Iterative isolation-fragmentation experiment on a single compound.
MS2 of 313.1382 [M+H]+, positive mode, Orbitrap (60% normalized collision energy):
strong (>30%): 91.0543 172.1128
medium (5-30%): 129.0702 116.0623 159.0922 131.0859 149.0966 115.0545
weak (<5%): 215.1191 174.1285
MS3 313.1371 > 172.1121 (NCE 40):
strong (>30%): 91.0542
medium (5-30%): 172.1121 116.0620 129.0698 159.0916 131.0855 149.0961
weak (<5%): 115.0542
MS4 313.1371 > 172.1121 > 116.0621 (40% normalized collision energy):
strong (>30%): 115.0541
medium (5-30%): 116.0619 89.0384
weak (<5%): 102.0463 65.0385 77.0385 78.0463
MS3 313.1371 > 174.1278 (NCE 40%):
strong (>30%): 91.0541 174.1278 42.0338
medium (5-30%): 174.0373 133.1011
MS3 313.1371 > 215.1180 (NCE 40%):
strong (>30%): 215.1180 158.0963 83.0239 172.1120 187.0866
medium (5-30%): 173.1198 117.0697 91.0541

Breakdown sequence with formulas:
C18H21N2OS+ -(C6H7NOS)-> C12H14N+ -(C3H6N)-> C9H8+
C18H21N2OS+ -(C6H5NOS)-> C12H16N+
C18H21N2OS+ -(C5H6S)-> C13H15N2O+
{"formula": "C18H20N2OS", "smiles": "c1cc(C(C)=NNC(=O)Cc2cccs2)cc2c1CCCC2"}
